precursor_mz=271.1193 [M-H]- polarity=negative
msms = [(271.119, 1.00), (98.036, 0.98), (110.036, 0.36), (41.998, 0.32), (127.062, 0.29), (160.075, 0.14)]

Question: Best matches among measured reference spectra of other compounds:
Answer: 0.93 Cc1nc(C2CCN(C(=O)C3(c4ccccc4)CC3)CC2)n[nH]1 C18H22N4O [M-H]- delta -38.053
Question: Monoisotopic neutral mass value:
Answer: 272.1273
Question: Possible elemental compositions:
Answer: C11H20ClF3N2 (-0.5 ppm), C14H24OS2 (-1.0 ppm), C14H16N4O2 (-2.8 ppm), C11H22F2O3S (+3.0 ppm); 10 CHNOPSFCl formulas within 5 ppm
Question: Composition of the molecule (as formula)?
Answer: C14H16N4O2
Question: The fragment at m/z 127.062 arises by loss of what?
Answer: C10H8O
Question: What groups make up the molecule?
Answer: amide, benzene ring
Question: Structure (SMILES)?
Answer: O=C(NCCc1n[nH]c(=O)[nH]1)C1CC1c1ccccc1
Question: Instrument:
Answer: Orbitrap ID-X
Question: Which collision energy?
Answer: NCE 30%
